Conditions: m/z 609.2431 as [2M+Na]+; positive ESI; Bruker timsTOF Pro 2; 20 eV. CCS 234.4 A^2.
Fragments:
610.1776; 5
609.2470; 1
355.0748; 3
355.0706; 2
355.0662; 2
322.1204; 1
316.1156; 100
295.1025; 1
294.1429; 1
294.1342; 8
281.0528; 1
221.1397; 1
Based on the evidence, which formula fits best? C15H19NO5
Main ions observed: 316.1156 C15H19NNaO5+
Index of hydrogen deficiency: 7
